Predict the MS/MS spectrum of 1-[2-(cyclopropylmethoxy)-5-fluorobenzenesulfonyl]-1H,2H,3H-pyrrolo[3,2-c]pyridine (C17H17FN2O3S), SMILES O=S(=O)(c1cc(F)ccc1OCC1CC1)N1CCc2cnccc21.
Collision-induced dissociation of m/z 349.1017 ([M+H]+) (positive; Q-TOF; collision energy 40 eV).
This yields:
# W [<5%]
92.050; 109.045; 349.100
# M [5-30%]
295.054
# S [>30%]
93.058; 119.061; 120.069; 121.077
Collision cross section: 176.3
